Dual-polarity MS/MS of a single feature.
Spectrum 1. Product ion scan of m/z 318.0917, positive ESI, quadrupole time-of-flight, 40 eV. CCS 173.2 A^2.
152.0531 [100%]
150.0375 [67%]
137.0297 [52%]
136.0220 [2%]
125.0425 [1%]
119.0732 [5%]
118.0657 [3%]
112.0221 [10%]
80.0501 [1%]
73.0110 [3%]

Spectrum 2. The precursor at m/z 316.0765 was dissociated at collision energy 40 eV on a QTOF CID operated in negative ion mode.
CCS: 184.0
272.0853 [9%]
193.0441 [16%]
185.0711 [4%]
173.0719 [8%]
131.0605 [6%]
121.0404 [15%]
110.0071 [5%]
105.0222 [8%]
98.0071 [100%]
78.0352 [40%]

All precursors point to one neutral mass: 317.0844 from 318.0917 as [M+H]+; 317.0838 from 316.0765 as [M-H]-.
Provide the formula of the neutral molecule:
C15H15N3O3S
Fragment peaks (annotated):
from the [M-H]- precursor, 272.0853 C14H14N3OS-, 193.0441 C9H9N2OS-, 121.0404 C6H5N2O-, 98.0071 C4H4NS-, 78.0352 C5H4N-
SMILES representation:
Cc1cnc(C(NC(=O)c2cccc(C(=O)O)n2)C2CC2)s1
